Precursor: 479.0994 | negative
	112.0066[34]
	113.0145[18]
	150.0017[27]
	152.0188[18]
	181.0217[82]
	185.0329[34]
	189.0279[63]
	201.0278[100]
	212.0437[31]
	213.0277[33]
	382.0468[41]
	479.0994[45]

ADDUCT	[M-H]-
NEUTRAL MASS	480.1079
FORMULA	C21H19F3N4O4S
FRAGMENTS	201.0278 C8H4F3N2O-; 189.0279 C7H4F3N2O-; 181.0217 C8H3F2N2O-
SMILES	Cc1cc(CSc2ccccc2C(=O)NCCNc2ccc(C(F)(F)F)cc2[N+](=O)[O-])on1
INSTRUMENT	Orbitrap ID-X, MSn scans merged into one pseudo-MS2
COLLISION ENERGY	NCE 15/20/40/60 merged
